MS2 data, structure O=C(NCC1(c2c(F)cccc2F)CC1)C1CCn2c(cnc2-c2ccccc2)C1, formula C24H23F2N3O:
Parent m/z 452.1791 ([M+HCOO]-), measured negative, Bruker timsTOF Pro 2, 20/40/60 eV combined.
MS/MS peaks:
Product m/z,rel_int,annotation
147.0528,5,
162.0724,100,C10H9FN-
386.1666,48,C24H21FN3O-
Ion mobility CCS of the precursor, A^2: 210.1
